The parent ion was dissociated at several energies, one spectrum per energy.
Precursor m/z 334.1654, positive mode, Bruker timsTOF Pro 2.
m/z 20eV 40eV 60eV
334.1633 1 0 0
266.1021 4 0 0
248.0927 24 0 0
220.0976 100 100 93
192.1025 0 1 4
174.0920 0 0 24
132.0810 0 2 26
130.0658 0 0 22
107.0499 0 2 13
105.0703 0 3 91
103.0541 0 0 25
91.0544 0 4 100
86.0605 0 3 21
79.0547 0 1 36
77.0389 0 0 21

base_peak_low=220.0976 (C12H14NO3+); base_peak_high=91.0544 (C7H7+)
adduct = [M+H]+
fragments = 248.0927 C13H14NO4+; 220.0976 C12H14NO3+; 174.0920 C11H12NO+; 132.0810 C9H10N+; 130.0658 C9H8N+; 107.0499 C7H7O+; 105.0703 C8H9+; 103.0541 C8H7+
formula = C18H23NO5
smiles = O=C(O)C1CN(C(=O)C(OC2CCCC2)c2ccccc2)CCO1
